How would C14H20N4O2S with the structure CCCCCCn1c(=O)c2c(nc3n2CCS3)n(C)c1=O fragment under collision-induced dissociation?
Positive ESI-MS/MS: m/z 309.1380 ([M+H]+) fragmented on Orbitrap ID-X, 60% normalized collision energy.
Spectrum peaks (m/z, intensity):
# Mass,Intensity,Ion
154.043,100,
182.038,37,
225.044,30,C8H9N4O2S+
42.034,15,
86.006,12,
95.013,7,
113.017,6,
126.024,6,
126.012,5,
179.039,5,C7H7N4S+
181.054,5,C7H9N4S+
99.001,4,
207.033,3,C8H7N4OS+
140.028,3,
95.060,3,
